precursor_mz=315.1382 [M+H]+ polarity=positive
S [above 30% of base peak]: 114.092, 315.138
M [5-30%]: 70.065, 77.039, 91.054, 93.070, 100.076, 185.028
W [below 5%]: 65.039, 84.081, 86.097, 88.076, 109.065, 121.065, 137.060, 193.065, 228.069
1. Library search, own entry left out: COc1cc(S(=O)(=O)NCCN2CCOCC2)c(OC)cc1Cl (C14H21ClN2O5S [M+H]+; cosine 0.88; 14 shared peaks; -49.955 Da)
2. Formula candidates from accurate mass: C12H16F2N6O2 (+2.0 ppm), C14H22N2O4S (+2.9 ppm), C16H20F2O4 (-6.5 ppm), C15H23FN2S2 (+7.2 ppm), C9H20F2N6O2S (-8.7 ppm); 48 CHNOPSFCl formulas within 10 ppm
3. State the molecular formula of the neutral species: C14H22N2O4S
4. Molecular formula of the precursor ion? C14H23N2O4S+
5. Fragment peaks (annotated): 228.069 C10H14NO3S+; 185.028 C8H9O3S+; 114.092 C6H12NO+; 100.076 C5H10NO+; 93.070 C7H9+; 91.054 C7H7+; 77.039 C6H5+; 70.065 C4H8N+
6. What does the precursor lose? C4H9NO (morpholine) to 228.069
7. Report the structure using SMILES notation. C1CN(CCNS(=O)(=O)c2cc(C)ccc2OC)CCO1
8. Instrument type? Bruker timsTOF Pro 2
9. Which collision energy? 20/40/60 eV combined
10. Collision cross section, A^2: 170.1
